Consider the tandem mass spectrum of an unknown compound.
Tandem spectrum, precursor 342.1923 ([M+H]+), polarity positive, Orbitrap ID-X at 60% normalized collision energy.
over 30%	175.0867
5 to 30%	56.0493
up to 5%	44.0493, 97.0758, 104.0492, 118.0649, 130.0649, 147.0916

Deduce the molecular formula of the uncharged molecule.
C18H23N5O2
Which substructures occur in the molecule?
amide, urea, benzene ring, pyrazole
Connectivity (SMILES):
N1(CC(=O)NCCn2nc(C)cc2C)CCN(c2ccccc2)C1=O
